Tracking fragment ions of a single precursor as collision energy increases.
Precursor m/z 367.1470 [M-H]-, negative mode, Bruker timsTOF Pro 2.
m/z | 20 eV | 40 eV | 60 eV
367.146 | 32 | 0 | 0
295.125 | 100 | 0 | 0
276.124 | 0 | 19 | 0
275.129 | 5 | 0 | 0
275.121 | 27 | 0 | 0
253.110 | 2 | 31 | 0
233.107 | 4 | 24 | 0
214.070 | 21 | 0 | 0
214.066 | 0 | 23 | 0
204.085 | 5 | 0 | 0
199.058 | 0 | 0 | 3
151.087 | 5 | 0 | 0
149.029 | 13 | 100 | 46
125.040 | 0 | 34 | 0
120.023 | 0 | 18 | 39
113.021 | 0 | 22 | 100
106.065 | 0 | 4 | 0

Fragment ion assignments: 214.070 C10H10F2NO2-, 149.029 C8H4FNO-, 113.021 C6H3F2-. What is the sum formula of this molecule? C18H22F2N2O4. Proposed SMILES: CC(=O)N1CCC(C(=O)N(CCC(=O)O)Cc2cccc(F)c2F)CC1.
